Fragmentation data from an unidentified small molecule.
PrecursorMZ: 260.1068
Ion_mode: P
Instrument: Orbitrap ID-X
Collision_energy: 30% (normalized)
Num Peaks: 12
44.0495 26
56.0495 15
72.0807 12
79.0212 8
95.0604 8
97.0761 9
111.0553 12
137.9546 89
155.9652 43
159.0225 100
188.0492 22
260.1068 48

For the [M+H]+ case the neutral comes to 260.1068 - 1.0073 = 259.0995 Da.
5 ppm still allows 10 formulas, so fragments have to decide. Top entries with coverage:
C10H14F5NO -0.1 ppm, 22%
C8H11F2N7O +0.8 ppm, 59%
C10H17N3O3S +1.8 ppm, 62%
C9H19ClFNO4 +3.3 ppm, 47%
Candidates C10H17N3O3S and C8H11F2N7O explain the spectrum equally; C10H17N3O3S is correct (+1.8 ppm, RDBE 4).
Interpreting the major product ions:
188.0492 C6H10N3O2S+, loss of C4H8O
159.0225 C5H7N2O2S+, loss of C5H11NO
97.0761 C5H9N2+, loss of C5H9NO3S
95.0604 C5H7N2+, loss of C5H11NO3S
72.0807 C4H10N+, loss of C6H8N2O3S
56.0495 C3H6N+, loss of C7H12N2O3S
44.0495 C2H6N+, loss of C8H12N2O3S
Structural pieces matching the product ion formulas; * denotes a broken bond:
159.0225 *S(=O)(=O)c1c(C)cnn1C
97.0761 *c1c(C)cnn1C
95.0604 *c1c(C)cnn1C
56.0495 *C1CN(*)C1
Annotation: CCOC1CN(S(=O)(=O)c2c(C)cnn2C)C1, C10H17N3O3S
